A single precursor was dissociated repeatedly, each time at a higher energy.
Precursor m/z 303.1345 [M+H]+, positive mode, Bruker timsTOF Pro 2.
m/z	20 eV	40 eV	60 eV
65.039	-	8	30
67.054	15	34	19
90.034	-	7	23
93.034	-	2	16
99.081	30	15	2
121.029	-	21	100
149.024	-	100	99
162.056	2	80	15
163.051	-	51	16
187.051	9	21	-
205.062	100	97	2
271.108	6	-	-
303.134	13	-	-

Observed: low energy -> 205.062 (C10H9N2O3+) base peak; high energy -> 121.029 (C7H5O2+) base peak.
Determine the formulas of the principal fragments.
205.062 C10H9N2O3+, 187.051 C10H7N2O2+, 163.051 C8H7N2O2+, 121.029 C7H5O2+, 99.081 C6H11O+, 93.034 C6H5O+, 67.054 C5H7+, 65.039 C5H5+
Deduce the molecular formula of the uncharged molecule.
C16H18N2O4
Molecular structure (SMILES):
c1(C)nnc(-c2cccc(C(=O)OC3CCCC3OC)c2)o1
Substance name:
2-methoxycyclopentyl 3-(5-methyl-1,3,4-oxadiazol-2-yl)benzoate
